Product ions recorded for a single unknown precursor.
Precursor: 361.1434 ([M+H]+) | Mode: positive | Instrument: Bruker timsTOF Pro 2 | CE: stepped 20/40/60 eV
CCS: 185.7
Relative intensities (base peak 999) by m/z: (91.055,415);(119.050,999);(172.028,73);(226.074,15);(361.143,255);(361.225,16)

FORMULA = C18H21ClN4O2
GROUPS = amide, benzene ring, piperidine, aryl chloride
SMILES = Cc1ccccc1C(=O)NC1CCN(c2cnn(C)c(=O)c2Cl)CC1
